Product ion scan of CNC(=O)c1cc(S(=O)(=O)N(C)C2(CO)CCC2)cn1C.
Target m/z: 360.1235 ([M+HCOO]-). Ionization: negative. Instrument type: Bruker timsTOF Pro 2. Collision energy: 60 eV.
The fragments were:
63.9643 (12), 144.0103 (31), 144.0144 (89), 144.0462 (17), 173.0385 (100)
Ion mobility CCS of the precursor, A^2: 180.2
